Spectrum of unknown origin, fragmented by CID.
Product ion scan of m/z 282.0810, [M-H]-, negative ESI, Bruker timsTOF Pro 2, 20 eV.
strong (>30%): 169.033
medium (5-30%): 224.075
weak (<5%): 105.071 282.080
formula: C13H17NO4S
smiles: C=CCN(CC(=O)O)S(=O)(=O)c1ccccc1CC
name: 2-[N-(prop-2-en-1-yl)-2-ethylbenzenesulfonamido]acetic acid
